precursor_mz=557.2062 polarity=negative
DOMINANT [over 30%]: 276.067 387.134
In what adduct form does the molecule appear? [M-H]-
State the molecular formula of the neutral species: C27H31FN4O8
Substructures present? amide, ketone, phenol, alcohol, tertiary amine, benzene ring, pyrrolidine
Proposed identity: Eravacycline
SMILES: CN(C)C1C(=O)C(C(N)=O)=C(O)C2(O)C(=O)C3=C(O)c4c(O)c(NC(=O)CN5CCCC5)cc(F)c4CC3CC12
Which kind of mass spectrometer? Orbitrap ID-X
Which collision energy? NCE 60%
